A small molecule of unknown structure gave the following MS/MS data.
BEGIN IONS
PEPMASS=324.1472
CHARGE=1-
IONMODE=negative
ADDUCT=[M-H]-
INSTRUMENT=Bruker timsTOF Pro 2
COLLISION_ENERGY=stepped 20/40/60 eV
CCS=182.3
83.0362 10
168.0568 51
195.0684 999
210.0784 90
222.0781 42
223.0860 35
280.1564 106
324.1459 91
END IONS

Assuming [M-H]-, what neutral mass results? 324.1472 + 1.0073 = 325.1545 Da.
Within 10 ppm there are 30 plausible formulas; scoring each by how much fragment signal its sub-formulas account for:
C14H28FNO2S2 -0.2 ppm, 96%
C17H19N5O2 +1.9 ppm, 100%
C13H24FNO7 +2.4 ppm, 96%
C9H23N7O4S +3.9 ppm, 100%
Rather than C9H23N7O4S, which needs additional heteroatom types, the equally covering C17H19N5O2 is selected (+1.9 ppm, RDBE 11).
Explained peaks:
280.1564 C16H18N5-, loss of carbon dioxide (CO2)
222.0781 C12H8N5-, loss of C5H10O2
210.0784 C11H8N5-, loss of C6H10O2
195.0684 C11H7N4-, loss of C6H11NO2
Substructures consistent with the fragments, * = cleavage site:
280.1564 *C(Nc1cc(-c2ccccc2)nc2ncnn12)C(C)CC
222.0781 *C(*)Nc1cc(-c2ccccc2)nc2ncnn12
210.0784 *Nc1cc(-c2ccccc2)nc2ncnn12
195.0684 *c1cc(-c2ccccc2)nc2ncnn12
Here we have (2S,3S)-3-methyl-2-({5-phenyl-[1,2,4]triazolo[1,5-a]pyrimidin-7-yl}amino)pentanoic acid, C17H19N5O2, whose SMILES is c1(NC(C(=O)O)C(C)CC)cc(-c2ccccc2)nc2ncnn12.
